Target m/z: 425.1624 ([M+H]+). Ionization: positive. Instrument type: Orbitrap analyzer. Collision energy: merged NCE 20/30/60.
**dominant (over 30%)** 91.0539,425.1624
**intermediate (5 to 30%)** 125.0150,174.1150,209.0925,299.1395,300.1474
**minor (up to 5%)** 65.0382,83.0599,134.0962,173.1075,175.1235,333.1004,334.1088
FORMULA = C24H25ClN2O3
GROUPS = tertiary amine, benzene ring, piperazine, aryl chloride
SMILES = c1(CN2CCN(Cc3cc(=O)c(OCc4cccc(Cl)c4)co3)CC2)ccccc1
